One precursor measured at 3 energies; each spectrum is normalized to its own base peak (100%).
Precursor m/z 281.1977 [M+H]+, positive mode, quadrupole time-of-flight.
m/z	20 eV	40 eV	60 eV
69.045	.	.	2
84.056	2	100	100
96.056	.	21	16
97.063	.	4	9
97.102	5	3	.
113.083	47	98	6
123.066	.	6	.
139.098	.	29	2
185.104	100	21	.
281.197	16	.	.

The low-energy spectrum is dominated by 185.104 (C7H13N4O2+), the high-energy spectrum by 84.056 (C3H6N3+).
FRAGMENTS	185.104 C7H13N4O2+; 139.098 C6H11N4+; 113.083 C4H9N4+; 96.056 C4H6N3+; 84.056 C3H6N3+
FORMULA	C14H24N4O2
SMILES	CC(OC1CCCCCC1)C(=O)NCc1nncn1C
